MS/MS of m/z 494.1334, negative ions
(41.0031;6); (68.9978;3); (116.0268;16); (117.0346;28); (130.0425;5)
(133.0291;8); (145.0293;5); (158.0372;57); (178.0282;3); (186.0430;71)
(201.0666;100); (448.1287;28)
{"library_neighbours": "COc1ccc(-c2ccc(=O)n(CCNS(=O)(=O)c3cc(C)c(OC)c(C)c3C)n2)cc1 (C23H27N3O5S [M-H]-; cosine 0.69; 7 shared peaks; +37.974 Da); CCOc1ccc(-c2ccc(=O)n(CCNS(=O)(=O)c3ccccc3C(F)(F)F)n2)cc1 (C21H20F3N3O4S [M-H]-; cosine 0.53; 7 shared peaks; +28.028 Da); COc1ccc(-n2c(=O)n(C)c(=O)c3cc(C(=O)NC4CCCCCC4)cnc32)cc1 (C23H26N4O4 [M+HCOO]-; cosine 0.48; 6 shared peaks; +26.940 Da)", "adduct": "[M+HCOO]-", "formula": "C22H19F4N3O3", "rdbe": "13", "smiles": "c1(F)ccc(NC(=O)CCCn2nc(-c3ccc(OC)cc3)ccc2=O)cc1C(F)(F)F", "instrument": "Orbitrap ID-X, MSn scans merged into one pseudo-MS2", "collision_energy": "merged NCE 15/20/40/60"}
